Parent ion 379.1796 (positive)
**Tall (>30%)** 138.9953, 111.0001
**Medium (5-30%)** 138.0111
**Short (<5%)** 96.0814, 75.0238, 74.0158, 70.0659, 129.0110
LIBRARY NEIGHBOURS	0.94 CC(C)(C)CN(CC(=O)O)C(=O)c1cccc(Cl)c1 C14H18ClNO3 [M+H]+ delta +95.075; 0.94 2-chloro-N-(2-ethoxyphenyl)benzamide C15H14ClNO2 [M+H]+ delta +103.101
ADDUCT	[M+H]+
CANDIDATE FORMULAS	C13H29F2N2O6P (-2.1 ppm), C20H27ClN2O3 (+3.4 ppm), C15H29F3O5S (+9.4 ppm); 81 CHNOPSFCl formulas within 10 ppm
FORMULA	C20H27ClN2O3
GROUPS	amide; benzene ring; pyrrolidine; aryl chloride
SMILES	CCN(C(=O)c1ccc(Cl)cc1)C1CCN(C(=O)C(C)OCC2CC2)C1
INSTRUMENT	Bruker timsTOF Pro 2
COLLISION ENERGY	60 eV
CCS	192.1
